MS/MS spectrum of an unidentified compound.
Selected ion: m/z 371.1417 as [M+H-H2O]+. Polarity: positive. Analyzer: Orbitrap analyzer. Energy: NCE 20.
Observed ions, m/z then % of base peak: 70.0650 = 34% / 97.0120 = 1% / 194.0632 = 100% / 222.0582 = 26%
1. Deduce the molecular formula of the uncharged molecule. C20H24N2O4S
2. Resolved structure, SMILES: c1(C(O)CNC(=O)C2CCCN2C(=O)Cc2cccs2)ccc(OC)cc1
